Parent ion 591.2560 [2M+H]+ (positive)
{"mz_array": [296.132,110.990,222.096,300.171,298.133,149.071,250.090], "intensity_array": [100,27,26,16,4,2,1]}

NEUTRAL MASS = 295.1242
FORMULA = C15H21NO3S
FRAGMENTS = 296.132 C15H22NO3S+; 222.096 C12H16NOS+; 110.990 C5H3OS+
SMILES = CCOC(=O)C1(C(C)C)CCN(C(=O)c2ccsc2)C1
INSTRUMENT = Bruker timsTOF Pro 2
COLLISION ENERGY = stepped 20/40/60 eV
CCS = 243.9
